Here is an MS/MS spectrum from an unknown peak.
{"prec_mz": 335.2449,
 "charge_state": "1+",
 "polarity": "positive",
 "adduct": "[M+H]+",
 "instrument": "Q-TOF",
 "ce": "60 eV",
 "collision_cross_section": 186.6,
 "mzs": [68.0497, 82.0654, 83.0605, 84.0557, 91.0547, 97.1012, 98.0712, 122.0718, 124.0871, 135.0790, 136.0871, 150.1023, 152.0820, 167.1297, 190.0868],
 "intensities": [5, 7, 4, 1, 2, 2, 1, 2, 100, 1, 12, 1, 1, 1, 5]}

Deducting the [M+H]+ adduct from the precursor gives 335.2449 - 1.0073 = 334.2376 Da.
How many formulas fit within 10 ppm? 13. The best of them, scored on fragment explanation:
C11H30N10S +0.2 ppm, 86%
C18H30N4O2 +2.2 ppm, 100%
C16H35N2O3P -2.7 ppm, 94%
C11H27FN10O +6.9 ppm, 87%
Selected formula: C18H30N4O2 (error +2.2 ppm, RDBE 6).
Consistent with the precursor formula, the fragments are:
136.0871 C7H10N3+, loss of C11H21NO2
124.0871 C6H10N3+, loss of C12H21NO2
82.0654 C5H8N+, loss of C13H23N3O2
68.0497 C4H6N+, loss of C14H25N3O2
Pretty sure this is CC(OC1CCCCCC1)C(=O)N(C)Cc1nnc(C2CC2)n1C - formula checks out as C18H30N4O2.
